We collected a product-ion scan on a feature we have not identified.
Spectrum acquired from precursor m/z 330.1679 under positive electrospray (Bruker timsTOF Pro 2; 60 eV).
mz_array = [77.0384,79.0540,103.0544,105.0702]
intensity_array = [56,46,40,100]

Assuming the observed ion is [M+H]+, M is 330.1679 - 1.0073 = 329.1606 Da.
We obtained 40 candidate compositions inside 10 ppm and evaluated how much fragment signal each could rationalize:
C17H22F3NO2 +1.1 ppm, 100%
C15H19N7O2 +1.8 ppm, 100%
C14H23N3O6 +5.9 ppm, 100%
C19H23NO4 -6.3 ppm, 100%
Both C17H22F3NO2 and C15H19N7O2 annotate the same product ions, yet the formula is C17H22F3NO2 (+1.1 ppm, RDBE 6).
Identify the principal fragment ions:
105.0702 C8H9+, loss of C9H14F3NO2
103.0544 C8H7+, loss of C9H16F3NO2
79.0540 C6H7+, loss of C11H16F3NO2
77.0384 C6H5+, loss of C11H18F3NO2; phenyl
Pieces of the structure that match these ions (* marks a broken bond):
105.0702 *CCc1ccccc1
103.0544 *CCc1ccccc1
79.0540 *c1ccccc1
77.0384 *c1ccccc1
Assigned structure O=C(COCCc1ccccc1)NC1CCC(C(F)(F)F)CC1; molecular formula C17H22F3NO2.
